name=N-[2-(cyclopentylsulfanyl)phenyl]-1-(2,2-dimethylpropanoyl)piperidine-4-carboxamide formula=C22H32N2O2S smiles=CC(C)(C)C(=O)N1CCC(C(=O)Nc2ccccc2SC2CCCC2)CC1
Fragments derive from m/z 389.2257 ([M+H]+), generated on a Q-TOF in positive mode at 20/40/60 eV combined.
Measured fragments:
82.0654=3[C5H8N+]  84.0812=16[C5H10N+]  85.0653=3[C5H9O+]  94.0659=4[C6H8N+]  112.0763=51[C6H10NO+]  126.0377=3[C6H8NS+]  168.1388=6[C10H18NO+]  196.1338=56[C11H18NO2+]  202.0687=2[C12H12NS+]  219.0956=19[C12H15N2S+]  287.1582=4[C17H23N2S+]  303.1530=4[C17H23N2OS+]  305.1689=7[C17H25N2OS+]  389.2266=100[C22H33N2O2S+]
Ion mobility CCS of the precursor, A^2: 200.4
